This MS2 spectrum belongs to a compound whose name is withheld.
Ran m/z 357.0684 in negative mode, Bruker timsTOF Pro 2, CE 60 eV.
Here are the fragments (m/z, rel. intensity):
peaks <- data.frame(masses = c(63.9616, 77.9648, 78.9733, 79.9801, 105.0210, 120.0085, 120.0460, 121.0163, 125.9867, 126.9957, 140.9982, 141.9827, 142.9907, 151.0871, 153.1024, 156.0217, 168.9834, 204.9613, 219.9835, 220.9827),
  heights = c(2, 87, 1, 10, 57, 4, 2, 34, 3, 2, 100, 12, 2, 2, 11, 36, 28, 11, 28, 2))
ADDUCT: [M-H]-
NEUTRAL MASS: 358.0754
FORMULA: C15H19ClN2O4S
RDBE: 7
GROUPS: lactam; methoxy; sulfonamide; benzene ring; aryl chloride
SMILES: COc1ccc(Cl)c(S(=O)(=O)NC2CCC(=O)NC2C2CC2)c1
